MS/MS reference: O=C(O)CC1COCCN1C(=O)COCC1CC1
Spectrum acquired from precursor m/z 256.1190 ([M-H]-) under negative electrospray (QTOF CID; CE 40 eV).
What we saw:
83.013 14% "C4H3O2-", 128.072 4% "C6H10NO2-", 129.055 19% "C6H9O3-", 144.066 100% "C6H10NO3-", 154.086 4% "C8H12NO2-"
CCS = 162.2
